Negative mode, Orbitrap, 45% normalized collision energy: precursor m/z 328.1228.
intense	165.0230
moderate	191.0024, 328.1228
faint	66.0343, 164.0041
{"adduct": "[M-H]-", "neutral_mass": "329.1310", "formula": "C16H19N5OS", "fragments": "191.0024 C7H3N4OS-", "groups": "amide; thiophene", "smiles": "CC(C)CC(C(=O)Nc1n[nH]c(-c2cccs2)n1)n1cccc1"}
